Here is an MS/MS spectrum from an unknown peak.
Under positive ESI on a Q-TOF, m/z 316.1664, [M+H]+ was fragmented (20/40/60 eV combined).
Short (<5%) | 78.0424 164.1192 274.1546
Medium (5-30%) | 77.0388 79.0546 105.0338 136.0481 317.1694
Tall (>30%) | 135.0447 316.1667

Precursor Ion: C17H22N3O3+
Fragments: 135.0447 C8H7O2+, 105.0338 C7H5O+, 79.0546 C6H7+, 77.0388 C6H5+
Formula: C17H21N3O3
Smiles: Cc1nnc(CC2CCC(NCc3cccc4c3OCO4)C2)o1
